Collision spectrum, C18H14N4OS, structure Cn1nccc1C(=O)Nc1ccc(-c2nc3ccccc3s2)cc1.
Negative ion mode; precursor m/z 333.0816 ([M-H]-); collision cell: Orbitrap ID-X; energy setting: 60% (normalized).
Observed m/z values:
Minor (≤ 5 %): m/z 52.0188, 225.0492
Intermediate (5–30 %): m/z 41.9980, 251.0285
Dominant (> 30 %): m/z 54.0344, 81.0453
